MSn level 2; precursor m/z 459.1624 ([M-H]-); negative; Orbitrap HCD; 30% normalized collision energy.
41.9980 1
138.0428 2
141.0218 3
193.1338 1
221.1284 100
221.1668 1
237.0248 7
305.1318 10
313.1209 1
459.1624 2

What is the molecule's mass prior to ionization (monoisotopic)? 460.1700. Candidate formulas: C23H29ClN4O2S (-0.6 ppm), C20H32N2O6S2 (-1.1 ppm), C28H28O4S (-2.5 ppm), C18H23F3N6O5 (+3.2 ppm), C23H31F3O2S2 (-4.5 ppm); 131 CHNOPSFCl formulas within 5 ppm. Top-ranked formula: C23H29ClN4O2S. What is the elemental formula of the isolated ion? C23H28ClN4O2S-. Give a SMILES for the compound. n1cc(Cl)cc(NCc2ccc(C(=O)NC(CC3CCCC3)C(=O)NC3CC3)s2)c1C.
